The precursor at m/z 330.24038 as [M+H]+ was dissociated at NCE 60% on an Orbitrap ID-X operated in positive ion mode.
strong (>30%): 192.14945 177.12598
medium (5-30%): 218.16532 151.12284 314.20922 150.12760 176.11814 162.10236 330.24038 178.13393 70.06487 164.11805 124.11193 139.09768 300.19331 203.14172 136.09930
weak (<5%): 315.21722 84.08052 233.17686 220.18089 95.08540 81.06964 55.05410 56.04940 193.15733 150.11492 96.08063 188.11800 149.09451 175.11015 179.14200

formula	C17H27N7
smiles	Cc1nc(N2CCN(CCn3nccn3)CC2)cc(C(C)(C)C)n1
